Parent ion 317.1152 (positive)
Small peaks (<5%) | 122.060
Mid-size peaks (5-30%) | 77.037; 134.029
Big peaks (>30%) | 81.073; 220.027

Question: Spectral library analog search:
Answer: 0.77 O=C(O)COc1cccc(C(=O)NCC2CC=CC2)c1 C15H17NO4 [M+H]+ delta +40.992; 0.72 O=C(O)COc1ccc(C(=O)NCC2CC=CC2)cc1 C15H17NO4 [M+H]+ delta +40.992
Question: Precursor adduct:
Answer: [M+H-CH3OH]+
Question: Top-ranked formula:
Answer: C17H21ClN4O2
Question: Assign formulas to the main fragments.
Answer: 220.027 C10H7ClN3O+; 122.060 C7H8NO+; 77.037 C6H5+
Question: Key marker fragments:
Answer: 77.037 = phenyl
Question: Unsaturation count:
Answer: 9
Question: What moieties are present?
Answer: methoxy, urea, benzene ring, pyrazole, aryl chloride
Question: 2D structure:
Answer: COC(C)(CNC(=O)Nc1ccn(-c2ccc(Cl)cc2)n1)C1CC1
Question: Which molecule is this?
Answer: 1-[1-(4-chlorophenyl)-1H-pyrazol-3-yl]-3-(2-cyclopropyl-2-methoxypropyl)urea
Question: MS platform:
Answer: Bruker timsTOF Pro 2
Question: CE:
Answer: 40 eV
Question: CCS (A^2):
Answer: 186.5
